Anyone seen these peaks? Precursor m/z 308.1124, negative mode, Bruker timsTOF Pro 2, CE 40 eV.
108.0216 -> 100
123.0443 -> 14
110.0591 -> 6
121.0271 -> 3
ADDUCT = [M-H]-
CANDIDATE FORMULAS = C10H20ClN5O4 (-2.3 ppm), C15H19NO6 (-5.0 ppm), C12H20FNO7 (-8.7 ppm); 31 CHNOPSFCl formulas within 10 ppm
FORMULA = C15H19NO6
FRAGMENTS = 123.0443 C7H7O2-; 110.0591 C6H8NO-; 108.0216 C6H4O2-
GROUPS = carboxylic acid, amide, methoxy, benzene ring, morpholine
SMILES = COc1ccccc1OCCC(=O)N1CCOCC1C(=O)O
